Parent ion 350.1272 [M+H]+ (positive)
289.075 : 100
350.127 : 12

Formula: C17H20ClN3O3
Fragments: 289.075 C15H14ClN2O2+
Name: 2-chloro-N-(2-hydroxyethyl)-4-{[(4,5,6,7-tetrahydro-1,2-benzoxazol-3-yl)methyl]amino}benzamide
Smiles: O=C(NCCO)c1ccc(NCc2noc3c2CCCC3)cc1Cl
Instrument: Bruker timsTOF Pro 2
Collision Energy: 20 eV
Ccs: 190.9
